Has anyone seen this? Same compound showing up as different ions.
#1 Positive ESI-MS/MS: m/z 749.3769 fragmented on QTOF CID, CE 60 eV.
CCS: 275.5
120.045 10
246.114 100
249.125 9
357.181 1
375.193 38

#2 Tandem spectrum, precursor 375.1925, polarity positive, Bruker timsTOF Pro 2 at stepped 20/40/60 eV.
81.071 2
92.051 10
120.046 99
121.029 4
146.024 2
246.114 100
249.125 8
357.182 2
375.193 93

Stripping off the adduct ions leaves 374.1848 from 749.3769 as [2M+H]+, 374.1852 from 375.1925 as [M+H]+.
FORMULA	C20H26N2O5
FRAGMENTS	from the [2M+H]+ precursor, 375.193 C20H27N2O5+, 249.125 C13H17N2O3+, 246.114 C14H16NO3+, 120.045 C7H6NO+
SMILES	CC1CC(C(=O)Nc2ccc(C(=O)N3CCC(C(=O)O)CC3)cc2)CCO1
NAME	1-[4-(2-methyloxane-4-amido)benzoyl]piperidine-4-carboxylic acid
